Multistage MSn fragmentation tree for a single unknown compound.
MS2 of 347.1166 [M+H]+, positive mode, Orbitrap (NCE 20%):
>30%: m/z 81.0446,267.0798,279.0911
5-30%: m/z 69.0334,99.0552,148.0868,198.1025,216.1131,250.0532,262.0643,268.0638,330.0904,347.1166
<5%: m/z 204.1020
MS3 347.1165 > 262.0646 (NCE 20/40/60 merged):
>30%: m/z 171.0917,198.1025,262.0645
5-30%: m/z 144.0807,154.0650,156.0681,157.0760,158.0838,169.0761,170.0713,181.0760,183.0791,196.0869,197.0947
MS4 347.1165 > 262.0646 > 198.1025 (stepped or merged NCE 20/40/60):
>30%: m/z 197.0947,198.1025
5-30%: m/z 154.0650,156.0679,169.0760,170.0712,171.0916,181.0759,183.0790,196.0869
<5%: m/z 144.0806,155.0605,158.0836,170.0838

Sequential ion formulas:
C16H19N4O3S+ -(C4H7NO)-> C12H12N3O2S+
formula: C16H18N4O3S
smiles: O=C(C1CC1)N1CCc2ccc(S(=O)(=O)NCc3ccn[nH]3)cc21
